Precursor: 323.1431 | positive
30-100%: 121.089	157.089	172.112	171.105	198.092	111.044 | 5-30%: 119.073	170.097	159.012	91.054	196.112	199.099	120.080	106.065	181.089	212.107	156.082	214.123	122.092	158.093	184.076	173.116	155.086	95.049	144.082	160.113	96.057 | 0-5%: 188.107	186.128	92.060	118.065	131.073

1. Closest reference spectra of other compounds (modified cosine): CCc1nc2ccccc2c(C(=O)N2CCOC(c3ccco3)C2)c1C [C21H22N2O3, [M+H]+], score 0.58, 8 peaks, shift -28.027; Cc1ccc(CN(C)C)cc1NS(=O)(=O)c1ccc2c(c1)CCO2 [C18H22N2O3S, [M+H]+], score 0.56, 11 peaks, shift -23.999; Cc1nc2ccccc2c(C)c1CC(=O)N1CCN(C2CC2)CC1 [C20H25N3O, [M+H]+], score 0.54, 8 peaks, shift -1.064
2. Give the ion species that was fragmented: [M+H]+
3. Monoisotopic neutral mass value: 322.1351
4. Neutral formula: C16H22N2O3S
5. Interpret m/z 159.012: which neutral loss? C10H16N2
6. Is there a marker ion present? 91.054 = benzyl/tropylium
7. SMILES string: CN(C)Cc1ccc(C)c(NS(=O)(=O)c2cc(C)oc2C)c1
8. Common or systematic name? N-{5-[(dimethylamino)methyl]-2-methylphenyl}-2,5-dimethylfuran-3-sulfonamide
9. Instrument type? Bruker timsTOF Pro 2
10. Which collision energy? 40 eV
11. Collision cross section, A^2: 178.2
